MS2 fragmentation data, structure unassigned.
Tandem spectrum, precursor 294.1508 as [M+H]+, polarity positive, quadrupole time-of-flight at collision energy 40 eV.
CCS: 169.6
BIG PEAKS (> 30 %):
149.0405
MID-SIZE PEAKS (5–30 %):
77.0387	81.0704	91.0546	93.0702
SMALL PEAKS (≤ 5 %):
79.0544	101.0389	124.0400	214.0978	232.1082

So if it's [M+H]+, the molecule itself is 294.1508 - 1.0073 = 293.1435 Da.
Elemental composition C16H20FNO3 (+2.7 ppm, RDBE 7), picked from 19 formulas within 10 ppm.
Main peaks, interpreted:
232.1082 C14H16O3+, loss of C2H5FN
149.0405 C9H6FO+, loss of C7H15NO2
93.0702 C7H9+, loss of C9H12FNO3
91.0546 C7H7+, loss of C9H14FNO3
81.0704 C6H9+, loss of C10H12FNO3
79.0544 C6H7+, loss of C10H14FNO3
77.0387 C6H5+, loss of C10H16FNO3; phenyl
Substructure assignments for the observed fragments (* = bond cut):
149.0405 *Cc1cc2cc(F)ccc2o1
Structure: OCCC1(NCc2cc3cc(F)ccc3o2)CCOCC1 (C16H20FNO3).
